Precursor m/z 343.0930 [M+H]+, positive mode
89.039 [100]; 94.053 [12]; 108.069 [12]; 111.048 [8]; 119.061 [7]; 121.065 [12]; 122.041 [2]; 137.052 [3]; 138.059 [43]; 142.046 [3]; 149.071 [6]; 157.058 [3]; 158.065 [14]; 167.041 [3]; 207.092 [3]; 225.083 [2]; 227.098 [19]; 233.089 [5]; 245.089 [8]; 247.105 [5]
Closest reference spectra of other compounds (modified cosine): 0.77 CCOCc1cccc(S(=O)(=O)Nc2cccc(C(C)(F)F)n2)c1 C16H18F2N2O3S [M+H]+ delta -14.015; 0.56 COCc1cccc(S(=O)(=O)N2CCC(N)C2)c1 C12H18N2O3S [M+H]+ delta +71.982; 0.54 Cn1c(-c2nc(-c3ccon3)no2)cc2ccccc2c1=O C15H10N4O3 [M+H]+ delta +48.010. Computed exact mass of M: 342.0850. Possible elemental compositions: C10H11F5N6O2 (-1.9 ppm), C15H16F2N2O3S (+2.2 ppm), C11H15FN8S2 (+3.5 ppm), C23H15FS (-6.2 ppm), C13H20ClFO7 (-7.1 ppm); 105 CHNOPSFCl formulas within 10 ppm. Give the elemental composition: C15H16F2N2O3S. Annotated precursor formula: C15H17F2N2O3S+. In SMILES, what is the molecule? COCc1ccc(S(=O)(=O)Nc2cccc(C(C)(F)F)n2)cc1. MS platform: Bruker timsTOF Pro 2. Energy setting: 40 eV. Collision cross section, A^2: 176.9.
